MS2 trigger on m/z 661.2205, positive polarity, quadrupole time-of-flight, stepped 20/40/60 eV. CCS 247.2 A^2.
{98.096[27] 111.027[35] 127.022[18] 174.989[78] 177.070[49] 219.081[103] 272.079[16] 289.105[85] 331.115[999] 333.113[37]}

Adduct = [2M+H]+
Formula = C14H22N2O3S2
Rdbe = 5
Smiles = CC(=O)N1CCC(CNS(=O)(=O)c2cc(C)c(C)s2)CC1
Name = N-[(1-acetylpiperidin-4-yl)methyl]-4,5-dimethylthiophene-2-sulfonamide
